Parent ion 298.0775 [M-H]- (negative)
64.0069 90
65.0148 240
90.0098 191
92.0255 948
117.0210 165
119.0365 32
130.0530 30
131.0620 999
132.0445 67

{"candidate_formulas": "C9H16F2N3O4P (+0.4 ppm), C14H13N5OS (+2.3 ppm), C11H11F6N3 (-3.1 ppm), C13H18ClN3OS (-3.8 ppm); 40 CHNOPSFCl formulas within 10 ppm", "formula": "C14H13N5OS", "precursor_ion": "C14H12N5OS-", "fragments": "132.0445 C8H6NO-, 119.0365 C5H3N4-, 117.0210 C5HN4-, 92.0255 C4H2N3-, 90.0098 C4N3-", "name": "2-[(4-amino-5-cyanopyrimidin-2-yl)sulfanyl]-N-(3-methylphenyl)acetamide", "smiles": "c1(N)nc(SCC(=O)Nc2cccc(C)c2)ncc1C#N", "instrument": "Bruker timsTOF Pro 2", "collision_energy": "60 eV", "ccs": "167.5"}
